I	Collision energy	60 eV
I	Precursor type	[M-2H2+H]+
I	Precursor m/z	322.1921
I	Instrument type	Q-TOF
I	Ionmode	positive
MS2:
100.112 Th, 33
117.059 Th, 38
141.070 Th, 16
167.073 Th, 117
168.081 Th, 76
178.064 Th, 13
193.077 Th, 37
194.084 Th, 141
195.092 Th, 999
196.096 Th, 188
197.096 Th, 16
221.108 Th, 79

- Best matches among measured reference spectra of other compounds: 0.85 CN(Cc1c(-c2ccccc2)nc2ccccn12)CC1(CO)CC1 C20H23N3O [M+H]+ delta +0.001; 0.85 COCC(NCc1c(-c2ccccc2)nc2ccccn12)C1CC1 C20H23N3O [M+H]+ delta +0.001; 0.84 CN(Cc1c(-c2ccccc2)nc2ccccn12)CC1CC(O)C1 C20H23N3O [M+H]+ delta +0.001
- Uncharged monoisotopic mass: 325.2154
- State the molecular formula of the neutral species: C20H27N3O
- Determine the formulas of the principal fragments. 221.108 C15H13N2+, 195.092 C13H11N2+, 194.084 C13H10N2+, 168.081 C12H10N+, 167.073 C12H9N+
- Identify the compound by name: 2-[4-(1H-indol-3-yl)-1,2,3,6-tetrahydropyridin-1-yl]-N-(2-methylpropyl)propanamide
- Tentative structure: CC(C)CNC(=O)C(C)N1CC=C(c2c[nH]c3ccccc23)CC1
